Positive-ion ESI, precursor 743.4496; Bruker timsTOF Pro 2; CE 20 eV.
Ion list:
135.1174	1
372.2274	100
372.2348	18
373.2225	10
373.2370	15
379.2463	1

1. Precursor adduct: [2M+H]+
2. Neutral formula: C21H29N3O3
3. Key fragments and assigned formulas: 372.2274 C21H30N3O3+
4. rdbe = 9
5. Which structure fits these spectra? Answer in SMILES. c1ccc(CNC(=O)N2CCN(C(=O)C34CC5CC(CC(C5)C3)C4)CC2)o1
6. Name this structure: 4-(adamantane-1-carbonyl)-N-[(furan-2-yl)methyl]piperazine-1-carboxamide
